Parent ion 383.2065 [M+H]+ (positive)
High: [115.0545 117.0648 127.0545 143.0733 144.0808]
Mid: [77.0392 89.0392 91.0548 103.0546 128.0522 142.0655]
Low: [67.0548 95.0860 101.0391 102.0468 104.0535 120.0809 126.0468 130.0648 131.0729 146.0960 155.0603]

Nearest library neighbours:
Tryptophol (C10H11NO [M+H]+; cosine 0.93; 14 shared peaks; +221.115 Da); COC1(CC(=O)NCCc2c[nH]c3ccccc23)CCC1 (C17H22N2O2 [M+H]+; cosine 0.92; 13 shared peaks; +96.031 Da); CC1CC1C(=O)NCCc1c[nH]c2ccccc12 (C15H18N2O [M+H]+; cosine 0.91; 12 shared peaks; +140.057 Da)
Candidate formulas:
C19H25F3N4O (+3.1 ppm), C21H26N4O3 (-3.3 ppm), C14H32ClN6O2P (-5.4 ppm), C20H31ClN2O3 (-8.1 ppm); 61 CHNOPSFCl formulas within 10 ppm
Deduce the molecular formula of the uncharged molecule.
C19H25F3N4O
Exercise: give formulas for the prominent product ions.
144.0808 C10H10N+; 127.0545 C10H7+; 115.0545 C9H7+; 103.0546 C8H7+; 91.0548 C7H7+
SMILES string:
FC(F)(F)COC1CCCCC1CNC(C)c1ccccc1-n1ccnn1
Instrument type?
Bruker timsTOF Pro 2
CE:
60 eV
Collision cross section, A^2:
182.4
